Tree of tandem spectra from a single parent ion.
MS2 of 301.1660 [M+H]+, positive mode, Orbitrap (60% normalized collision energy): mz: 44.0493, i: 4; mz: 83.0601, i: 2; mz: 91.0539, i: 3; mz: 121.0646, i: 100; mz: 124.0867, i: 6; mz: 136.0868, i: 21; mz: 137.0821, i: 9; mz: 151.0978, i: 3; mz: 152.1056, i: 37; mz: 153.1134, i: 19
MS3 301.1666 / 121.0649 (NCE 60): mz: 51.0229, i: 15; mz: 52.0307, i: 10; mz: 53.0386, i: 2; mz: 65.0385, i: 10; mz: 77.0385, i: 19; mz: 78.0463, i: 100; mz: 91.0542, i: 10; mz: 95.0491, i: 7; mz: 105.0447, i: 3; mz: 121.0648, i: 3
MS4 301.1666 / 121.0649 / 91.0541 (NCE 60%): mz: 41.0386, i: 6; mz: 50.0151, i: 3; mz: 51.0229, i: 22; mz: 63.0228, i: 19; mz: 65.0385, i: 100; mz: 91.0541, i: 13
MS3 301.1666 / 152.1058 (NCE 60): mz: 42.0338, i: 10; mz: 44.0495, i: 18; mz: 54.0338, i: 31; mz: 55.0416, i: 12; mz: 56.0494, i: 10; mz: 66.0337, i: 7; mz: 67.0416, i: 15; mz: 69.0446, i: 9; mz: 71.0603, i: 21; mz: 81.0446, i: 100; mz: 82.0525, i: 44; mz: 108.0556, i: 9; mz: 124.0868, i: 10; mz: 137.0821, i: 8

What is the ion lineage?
C16H21N4O2+, minus C8H12N4O gives C8H9O+, minus CH2O gives C7H7+
C16H21N4O2+, minus C9H9O2 gives C7H12N4+
Deduce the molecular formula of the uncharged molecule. C16H20N4O2. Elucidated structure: COc1ccc(CC(=O)NCc2ccnc(N(C)C)n2)cc1.
